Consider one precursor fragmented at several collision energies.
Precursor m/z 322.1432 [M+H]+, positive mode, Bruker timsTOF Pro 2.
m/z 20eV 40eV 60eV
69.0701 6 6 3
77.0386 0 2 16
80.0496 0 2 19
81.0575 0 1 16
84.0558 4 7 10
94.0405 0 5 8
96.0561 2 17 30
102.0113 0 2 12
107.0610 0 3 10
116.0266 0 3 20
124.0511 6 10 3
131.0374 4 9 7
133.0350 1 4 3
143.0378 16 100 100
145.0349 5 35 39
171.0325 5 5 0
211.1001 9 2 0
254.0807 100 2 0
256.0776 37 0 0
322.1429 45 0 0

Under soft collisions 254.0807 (C10H13ClN5O+) leads; under hard collisions 143.0378 (C6H8ClN2+) leads.
Predicted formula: C15H20ClN5O
Best-matching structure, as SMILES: Cc1nn(CC(=O)Nc2ccnn2C(C)C2CC2)c(C)c1Cl
